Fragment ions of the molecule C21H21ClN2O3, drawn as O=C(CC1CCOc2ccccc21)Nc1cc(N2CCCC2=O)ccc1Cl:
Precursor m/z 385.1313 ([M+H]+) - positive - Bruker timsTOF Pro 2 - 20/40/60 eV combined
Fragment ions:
+, <5% at m/z 77.040, 79.055, 103.055, 121.076, 131.050.
++, 5-30% at m/z 105.070, 176.095, 385.132.
+++, >30% at m/z 133.066, 211.064.
